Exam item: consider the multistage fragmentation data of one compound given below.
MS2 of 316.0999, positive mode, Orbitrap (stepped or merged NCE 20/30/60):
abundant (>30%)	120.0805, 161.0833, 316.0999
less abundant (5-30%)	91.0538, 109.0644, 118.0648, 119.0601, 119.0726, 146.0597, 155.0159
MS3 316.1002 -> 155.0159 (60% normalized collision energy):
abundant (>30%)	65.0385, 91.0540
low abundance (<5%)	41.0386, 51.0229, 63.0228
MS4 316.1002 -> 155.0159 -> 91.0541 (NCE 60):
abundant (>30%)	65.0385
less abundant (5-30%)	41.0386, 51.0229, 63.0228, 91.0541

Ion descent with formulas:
C17H18NO3S+ -(C10H11NO)-> C7H7O2S+ -(O2S)-> C7H7+
{"adduct": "[M+H]+", "formula": "C17H17NO3S", "smiles": "Cc1ccc(S(=O)(=O)CC(=O)N2CCc3ccccc32)cc1"}
